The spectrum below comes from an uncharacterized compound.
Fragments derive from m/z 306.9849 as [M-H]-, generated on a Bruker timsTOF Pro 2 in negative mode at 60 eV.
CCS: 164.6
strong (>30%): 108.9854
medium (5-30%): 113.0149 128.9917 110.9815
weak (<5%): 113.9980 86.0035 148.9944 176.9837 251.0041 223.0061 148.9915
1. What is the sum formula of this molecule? C14H7Cl2FN2O
2. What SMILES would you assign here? c1(Cl)cc(NC(=O)c2ccc(Cl)cc2F)ccc1C#N
